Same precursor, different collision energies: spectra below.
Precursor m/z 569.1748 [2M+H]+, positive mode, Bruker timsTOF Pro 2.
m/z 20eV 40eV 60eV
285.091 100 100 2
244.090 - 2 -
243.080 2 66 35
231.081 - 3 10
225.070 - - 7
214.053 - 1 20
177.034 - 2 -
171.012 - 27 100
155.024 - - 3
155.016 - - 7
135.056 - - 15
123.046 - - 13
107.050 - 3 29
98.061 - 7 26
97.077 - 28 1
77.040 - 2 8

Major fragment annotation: 243.080 C10H15N2O3S+, 214.053 C9H12NO3S+, 171.012 C7H7O3S+, 107.050 C7H7O+, 98.061 C5H8NO+, 97.077 C5H9N2+
Neutral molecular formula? C12H16N2O4S
SMILES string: c1cc(S(=O)(=O)N2CCNC(=O)CC2)ccc1OC
